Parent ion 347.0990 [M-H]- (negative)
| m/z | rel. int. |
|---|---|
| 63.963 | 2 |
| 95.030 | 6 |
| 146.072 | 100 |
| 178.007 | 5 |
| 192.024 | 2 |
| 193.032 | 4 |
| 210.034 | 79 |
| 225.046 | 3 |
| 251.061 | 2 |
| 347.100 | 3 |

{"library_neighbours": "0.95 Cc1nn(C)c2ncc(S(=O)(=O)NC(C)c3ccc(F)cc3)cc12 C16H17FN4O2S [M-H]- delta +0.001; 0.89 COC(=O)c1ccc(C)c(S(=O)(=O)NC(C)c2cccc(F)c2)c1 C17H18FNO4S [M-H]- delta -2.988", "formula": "C16H17FN4O2S", "smiles": "Cc1nn(C)c2ncc(S(=O)(=O)NC(C)c3cccc(F)c3)cc12", "instrument": "Bruker timsTOF Pro 2", "collision_energy": "40 eV", "ccs": "177.6"}
